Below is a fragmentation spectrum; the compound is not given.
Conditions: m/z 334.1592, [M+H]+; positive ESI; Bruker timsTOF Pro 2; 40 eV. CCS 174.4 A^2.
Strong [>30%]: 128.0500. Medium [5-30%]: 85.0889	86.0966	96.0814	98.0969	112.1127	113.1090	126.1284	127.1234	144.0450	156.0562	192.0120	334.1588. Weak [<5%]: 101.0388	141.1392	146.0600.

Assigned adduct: [M+H]+. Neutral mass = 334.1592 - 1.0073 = 333.1519 Da.
Filtering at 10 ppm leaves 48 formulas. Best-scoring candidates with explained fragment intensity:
C8H25FN7O2PS +2.1 ppm, 92%
C17H23N3O2S +2.5 ppm, 93%
C8H22F2N7O3P +8.8 ppm, 82%
The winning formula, C17H23N3O2S, shows a +2.5 ppm deviation and RDBE 8.
Reading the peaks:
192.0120 C9H6NO2S+, loss of C8H18N2
128.0500 C9H6N+, loss of C8H18N2O2S
127.1234 C7H15N2+, loss of C10H9NO2S
126.1284 C8H16N+, loss of C9H8N2O2S
113.1090 C6H13N2+, loss of C11H11NO2S
112.1127 C7H14N+, loss of C10H10N2O2S
98.0969 C6H12N+, loss of C11H12N2O2S
96.0814 C6H10N+, loss of C11H14N2O2S
85.0889 C5H11N+, loss of C12H13N2O2S
Matched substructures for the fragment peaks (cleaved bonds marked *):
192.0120 *S(=O)(=O)c1cccc2cnccc12
128.0500 *c1cccc2cnccc12
126.1284 *CCC(C*)N(CC)CC
85.0889 *C(*)N(CC)CC
Final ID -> CCN(CC)C1CCN(S(=O)(=O)c2cccc3cnccc23)C1 | C17H23N3O2S
This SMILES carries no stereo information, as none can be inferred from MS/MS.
